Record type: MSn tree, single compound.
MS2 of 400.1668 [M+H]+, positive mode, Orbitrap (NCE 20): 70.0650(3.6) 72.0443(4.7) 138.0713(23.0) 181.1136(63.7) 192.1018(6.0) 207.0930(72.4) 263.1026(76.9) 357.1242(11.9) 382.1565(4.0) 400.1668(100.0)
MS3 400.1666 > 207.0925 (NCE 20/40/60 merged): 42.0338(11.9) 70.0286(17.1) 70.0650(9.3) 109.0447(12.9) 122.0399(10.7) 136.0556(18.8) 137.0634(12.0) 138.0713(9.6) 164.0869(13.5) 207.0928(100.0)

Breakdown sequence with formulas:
C21H23FN3O4+ -(C10H11NO3)-> C11H12FN2O+
Formula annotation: C21H22FN3O4. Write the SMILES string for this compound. CC1(C)Oc2ccc(NC(=O)C(=O)N3CCN(c4ccc(F)cc4)CC3)cc2O1.
